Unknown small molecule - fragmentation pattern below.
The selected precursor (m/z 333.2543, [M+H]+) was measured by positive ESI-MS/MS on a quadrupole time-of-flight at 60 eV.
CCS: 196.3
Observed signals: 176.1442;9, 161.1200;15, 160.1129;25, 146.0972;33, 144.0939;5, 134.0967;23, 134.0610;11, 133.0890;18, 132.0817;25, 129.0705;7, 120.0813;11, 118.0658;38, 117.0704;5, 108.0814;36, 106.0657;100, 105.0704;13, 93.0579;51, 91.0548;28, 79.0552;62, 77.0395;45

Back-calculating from [M+H]+, 333.2543 - 1.0073 yields a neutral mass of 332.2470 Da.
How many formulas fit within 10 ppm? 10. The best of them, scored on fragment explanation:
C20H32N2O2 +1.9 ppm, 78%
C13H29FN8O +6.6 ppm, 22%
C15H30F2N6 -9.0 ppm, 22%
Anyone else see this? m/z 134.0610 fits C8H8NO+ from C20H32N2O2 but nothing from C15H30F2N6.
Since C20H32N2O2 explains more fragment intensity than any rival, it was chosen (+1.9 ppm, RDBE 6).
Diagnostic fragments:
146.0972 C10H12N+, loss of C10H21NO2
132.0817 C9H10N+, loss of C11H23NO2
118.0658 C8H8N+, loss of C12H25NO2
108.0814 C7H10N+, loss of C13H23NO2
106.0657 C7H8N+, loss of C13H25NO2
93.0579 C6H7N+, loss of C14H26NO2
91.0548 C7H7+, loss of C13H26N2O2
79.0552 C6H7+, loss of C14H26N2O2
77.0395 C6H5+, loss of C14H28N2O2; phenyl
Final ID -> Cc1c(NC(C)C(C)C)cccc1C(=O)NC1CC(OC(C)C)C1 | C20H32N2O2
